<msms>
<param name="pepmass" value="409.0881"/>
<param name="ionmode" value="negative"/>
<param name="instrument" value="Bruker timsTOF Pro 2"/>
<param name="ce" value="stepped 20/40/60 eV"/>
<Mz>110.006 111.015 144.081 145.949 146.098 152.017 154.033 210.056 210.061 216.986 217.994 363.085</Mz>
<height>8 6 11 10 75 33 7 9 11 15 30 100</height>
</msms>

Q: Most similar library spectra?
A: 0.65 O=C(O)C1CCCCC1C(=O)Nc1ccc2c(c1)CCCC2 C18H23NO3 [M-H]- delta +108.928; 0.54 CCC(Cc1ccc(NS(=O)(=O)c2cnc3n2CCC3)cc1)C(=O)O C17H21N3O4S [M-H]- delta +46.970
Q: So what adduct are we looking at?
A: [M+HCOO]-
Q: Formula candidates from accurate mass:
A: C25H13FO2 (-0.2 ppm), C9H21FN4O6S2 (+3.4 ppm), C17H20N2O3S2 (-4.5 ppm); 139 CHNOPSFCl formulas within 10 ppm
Q: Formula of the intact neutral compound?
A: C17H20N2O3S2
Q: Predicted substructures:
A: amide; aniline nitrogen; sulfonamide; benzene ring; thiophene
Q: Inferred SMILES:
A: CCc1cccc2c1N(S(=O)(=O)c1ccc(CNC(C)=O)s1)CC2
